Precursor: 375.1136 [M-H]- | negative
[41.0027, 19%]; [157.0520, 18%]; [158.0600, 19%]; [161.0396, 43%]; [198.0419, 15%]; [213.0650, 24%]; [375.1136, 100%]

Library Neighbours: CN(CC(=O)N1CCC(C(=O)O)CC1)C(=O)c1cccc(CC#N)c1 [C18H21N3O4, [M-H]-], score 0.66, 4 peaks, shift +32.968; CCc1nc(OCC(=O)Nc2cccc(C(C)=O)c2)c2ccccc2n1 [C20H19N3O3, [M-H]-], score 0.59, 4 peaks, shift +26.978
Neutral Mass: 376.1223
Formula: C22H17FN2O3
Precursor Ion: C22H16FN2O3-
Rdbe: 15
Smiles: CN(Cc1cc(=O)[nH]c2ccccc12)C(=O)c1ccc(-c2ccc(F)cc2)o1
Instrument: Orbitrap ID-X
Collision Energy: stepped or merged NCE 20/45/60
